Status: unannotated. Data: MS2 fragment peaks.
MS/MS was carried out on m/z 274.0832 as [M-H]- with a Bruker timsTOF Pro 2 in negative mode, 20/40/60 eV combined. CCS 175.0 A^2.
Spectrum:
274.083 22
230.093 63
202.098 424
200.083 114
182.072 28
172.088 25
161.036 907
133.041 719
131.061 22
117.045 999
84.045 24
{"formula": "C13H13N3O4", "smiles": "Cc1nc(C(=O)N2CCOCC2C(=O)O)ccc1C#N"}
